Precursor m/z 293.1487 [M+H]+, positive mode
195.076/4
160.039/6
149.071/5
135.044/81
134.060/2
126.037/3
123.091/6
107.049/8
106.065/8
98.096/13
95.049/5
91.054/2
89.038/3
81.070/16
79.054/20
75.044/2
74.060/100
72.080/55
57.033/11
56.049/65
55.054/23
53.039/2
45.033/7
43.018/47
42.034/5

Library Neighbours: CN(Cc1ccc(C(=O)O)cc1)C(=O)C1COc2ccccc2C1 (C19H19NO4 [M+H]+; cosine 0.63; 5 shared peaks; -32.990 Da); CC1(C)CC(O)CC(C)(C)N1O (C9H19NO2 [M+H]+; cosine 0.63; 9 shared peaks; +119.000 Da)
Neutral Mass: 292.1423
Formula: C15H20N2O4
Smiles: CC1CC(NC(=O)NCc2cccc(C(=O)O)c2)C(C)O1
Name: 3-({[(2,5-dimethyloxolan-3-yl)carbamoyl]amino}methyl)benzoic acid
Instrument: Orbitrap ID-X
Collision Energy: NCE 60%
